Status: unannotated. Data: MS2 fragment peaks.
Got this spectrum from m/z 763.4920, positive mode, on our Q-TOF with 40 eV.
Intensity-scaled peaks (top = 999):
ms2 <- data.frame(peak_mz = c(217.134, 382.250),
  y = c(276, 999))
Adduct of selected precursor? [2M+H]+. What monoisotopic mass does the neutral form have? 381.2416. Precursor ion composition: C46H63N6O4+. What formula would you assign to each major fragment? 382.250 C23H32N3O2+; 217.134 C13H17N2O+. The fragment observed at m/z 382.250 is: C23H32N3O2+. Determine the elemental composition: C23H31N3O2. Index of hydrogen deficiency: 10. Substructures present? amide, methoxy, tertiary amine, aniline nitrogen, benzene ring, piperazine. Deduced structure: CCN1CCN(c2ccc(C(=O)N(C)CCc3ccccc3OC)cc2)CC1.
